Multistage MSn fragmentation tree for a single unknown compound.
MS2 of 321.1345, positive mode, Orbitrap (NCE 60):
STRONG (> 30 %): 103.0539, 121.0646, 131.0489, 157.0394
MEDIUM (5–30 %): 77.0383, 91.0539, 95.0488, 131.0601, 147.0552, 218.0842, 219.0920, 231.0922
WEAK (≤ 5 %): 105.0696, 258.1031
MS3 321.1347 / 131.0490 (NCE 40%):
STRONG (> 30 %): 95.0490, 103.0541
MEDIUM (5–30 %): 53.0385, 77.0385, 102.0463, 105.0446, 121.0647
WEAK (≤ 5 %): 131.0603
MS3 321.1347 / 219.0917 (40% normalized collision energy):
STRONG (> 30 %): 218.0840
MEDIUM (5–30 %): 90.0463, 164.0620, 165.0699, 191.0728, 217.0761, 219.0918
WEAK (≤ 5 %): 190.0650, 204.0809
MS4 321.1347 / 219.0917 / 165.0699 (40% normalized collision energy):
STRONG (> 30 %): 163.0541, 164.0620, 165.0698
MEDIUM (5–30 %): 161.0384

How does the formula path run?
C18H17N4O2+, minus C9H10N4O gives C9H7O+
1. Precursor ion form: [M+H]+
2. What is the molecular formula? C18H16N4O2
3. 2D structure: NC(=O)c1cccc(CCNC(=O)c2ccc3nccnc3c2)c1
